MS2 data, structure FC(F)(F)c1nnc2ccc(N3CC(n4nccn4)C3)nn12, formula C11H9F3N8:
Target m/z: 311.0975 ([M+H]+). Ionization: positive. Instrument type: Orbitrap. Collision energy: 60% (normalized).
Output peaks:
54.034; 156 (C3H4N+) / 70.040; 50 (C2H4N3+) / 118.052; 50 / 141.026; 334 / 144.055; 116 / 159.066; 110 (C8H7N4+) / 160.050; 548 / 187.042; 397 / 189.038; 359 (C6H4F3N4+) / 214.054; 64 / 216.049; 999 (C7H5F3N5+) / 232.044; 62 / 269.050; 207
